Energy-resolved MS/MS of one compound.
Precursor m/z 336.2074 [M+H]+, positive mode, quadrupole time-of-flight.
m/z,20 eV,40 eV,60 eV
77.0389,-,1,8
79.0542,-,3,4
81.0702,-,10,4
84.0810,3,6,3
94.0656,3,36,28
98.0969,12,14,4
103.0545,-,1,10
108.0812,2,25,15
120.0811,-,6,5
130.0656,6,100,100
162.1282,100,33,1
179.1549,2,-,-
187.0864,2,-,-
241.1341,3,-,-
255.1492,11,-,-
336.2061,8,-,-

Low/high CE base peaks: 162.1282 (C11H16N+) / 130.0656 (C9H8N+).
Q: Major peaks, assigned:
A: 255.1492 C16H19N2O+; 162.1282 C11H16N+; 130.0656 C9H8N+; 108.0812 C7H10N+; 98.0969 C6H12N+; 94.0656 C6H8N+
Q: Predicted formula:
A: C21H25N3O
Q: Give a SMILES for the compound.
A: Cn1cccc1C1CCCCCN1C(=O)Cc1c[nH]c2ccccc12
